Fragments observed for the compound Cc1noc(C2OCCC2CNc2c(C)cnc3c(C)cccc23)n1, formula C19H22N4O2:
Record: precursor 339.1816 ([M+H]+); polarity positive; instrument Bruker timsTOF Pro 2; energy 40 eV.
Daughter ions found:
69.0449 ... 0.02, 83.0243 ... 0.03, 83.0493 ... 0.05, 167.0817 ... 0.03, 170.0843 ... 0.35, 172.0993 ... 0.04, 173.1077 ... 0.17, 174.0922 ... 0.04, 184.1001 ... 0.03, 185.1079 ... 1.00, 339.1817 ... 0.04
CCS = 181.1
